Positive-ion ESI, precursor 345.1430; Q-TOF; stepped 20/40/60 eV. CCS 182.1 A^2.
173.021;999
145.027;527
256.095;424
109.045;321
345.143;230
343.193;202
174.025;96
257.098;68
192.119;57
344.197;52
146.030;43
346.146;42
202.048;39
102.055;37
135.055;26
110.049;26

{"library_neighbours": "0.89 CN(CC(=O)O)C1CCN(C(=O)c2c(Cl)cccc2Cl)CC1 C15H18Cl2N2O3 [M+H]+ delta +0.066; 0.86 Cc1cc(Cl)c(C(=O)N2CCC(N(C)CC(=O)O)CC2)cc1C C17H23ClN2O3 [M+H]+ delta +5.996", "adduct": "[M+H]+", "formula": "C16H19F3N2O3", "precursor_ion": "C16H20F3N2O3+", "fragments": "256.095 C13H13F3NO+, 202.048 C9H7F3NO+, 173.021 C8H4F3O+, 145.027 C7H4F3+, 109.045 C7H6F+, 102.055 C4H8NO2+", "name": "2-[methyl({1-[3-(trifluoromethyl)benzoyl]piperidin-4-yl})amino]acetic acid", "smiles": "CN(CC(=O)O)C1CCN(C(=O)c2cccc(C(F)(F)F)c2)CC1"}
